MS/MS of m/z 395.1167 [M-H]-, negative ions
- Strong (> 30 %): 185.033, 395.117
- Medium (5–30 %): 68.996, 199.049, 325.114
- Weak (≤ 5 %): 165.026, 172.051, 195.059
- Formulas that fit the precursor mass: C18H19F3N4OS (+2.0 ppm), C12H22ClFN8O2S (-4.9 ppm), C10H18F6N8S (-10.0 ppm); 172 CHNOPSFCl formulas within 10 ppm
- Determine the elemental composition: C18H19F3N4OS
- Name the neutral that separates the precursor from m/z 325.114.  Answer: CHF3
- Count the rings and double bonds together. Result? 10
- Identity: N-[2-(dimethylamino)-2-(thiophen-2-yl)ethyl]-2-[2-(trifluoromethyl)-1H-1,3-benzodiazol-1-yl]acetamide
- Compound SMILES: CN(C)C(CNC(=O)Cn1c(C(F)(F)F)nc2ccccc21)c1cccs1
- Which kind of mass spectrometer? Bruker timsTOF Pro 2
- CE: stepped 20/40/60 eV
- CCS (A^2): 197.8
